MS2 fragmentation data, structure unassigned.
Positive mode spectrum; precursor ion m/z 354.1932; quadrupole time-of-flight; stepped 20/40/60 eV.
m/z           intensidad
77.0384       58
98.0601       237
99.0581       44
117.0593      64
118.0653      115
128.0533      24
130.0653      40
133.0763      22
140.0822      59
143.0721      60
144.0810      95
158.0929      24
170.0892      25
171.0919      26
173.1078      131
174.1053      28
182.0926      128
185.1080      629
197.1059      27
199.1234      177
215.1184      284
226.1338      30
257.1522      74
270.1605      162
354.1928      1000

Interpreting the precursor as [M+H]+ gives M = 354.1932 - 1.0073, i.e. 353.1859 Da.
Considering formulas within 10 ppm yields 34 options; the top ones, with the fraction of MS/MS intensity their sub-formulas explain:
C16H24FN5O3 -1.1 ppm, 83%
C19H23N5O2 +2.1 ppm, 89%
C16H27N5O2S -7.4 ppm, 84%
Of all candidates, C19H23N5O2 explains the product ions best (+2.1 ppm, RDBE 11).
Fragment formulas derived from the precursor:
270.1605 C16H20N3O+, loss of C3H4N2O
215.1184 C13H15N2O+, loss of C6H9N3O
199.1234 C13H15N2+, loss of C6H9N3O2
185.1080 C12H13N2+, loss of C7H11N3O2
182.0926 C8H12N3O2+, loss of C11H12N2
173.1078 C11H13N2+, loss of C8H11N3O2
140.0822 C6H10N3O+, loss of C13H14N2O
98.0601 C5H8NO+, loss of C14H16N4O
77.0384 C6H5+, loss of C13H19N5O2; phenyl
Fragment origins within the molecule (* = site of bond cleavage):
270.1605 *CN1CCOCC1c1c(C)nn(-c2ccccc2)c1C
215.1184 *OCC(*)c1c(C)nn(-c2ccccc2)c1C
199.1234 *CC(*)c1c(C)nn(-c2ccccc2)c1C
185.1080 *C(*)c1c(C)nn(-c2ccccc2)c1C
Annotated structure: 3-(3,5-dimethyl-1-phenyl-1H-pyrazol-4-yl)-4-[(3-methyl-1,2,4-oxadiazol-5-yl)methyl]morpholine (C19H23N5O2), Cc1noc(CN2CCOCC2c2c(C)nn(-c3ccccc3)c2C)n1
